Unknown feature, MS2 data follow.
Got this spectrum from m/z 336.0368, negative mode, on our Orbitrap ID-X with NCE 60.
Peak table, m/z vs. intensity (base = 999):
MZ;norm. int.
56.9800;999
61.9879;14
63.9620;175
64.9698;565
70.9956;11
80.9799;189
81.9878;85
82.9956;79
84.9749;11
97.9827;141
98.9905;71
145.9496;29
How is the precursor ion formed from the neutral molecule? [M-H]-. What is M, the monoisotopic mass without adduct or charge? 337.0442. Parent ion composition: C15H14NO4S2-. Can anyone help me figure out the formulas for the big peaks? 98.9905 C4H3OS-, 97.9827 C4H2OS-, 82.9956 C4H3S-, 81.9878 C4H2S-, 80.9799 C4HS-, 64.9698 HO2S-, 63.9620 O2S-. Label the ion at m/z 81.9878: C4H2S-. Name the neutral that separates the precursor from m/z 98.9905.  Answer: C11H11NO3S. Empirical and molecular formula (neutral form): C15H15NO4S2. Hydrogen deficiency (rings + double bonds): 9. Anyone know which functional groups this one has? carboxylic acid, sulfonamide, benzene ring, pyrrolidine, thiophene. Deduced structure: O=C(O)c1ccc(S(=O)(=O)N2CCCC2c2ccccc2)s1.
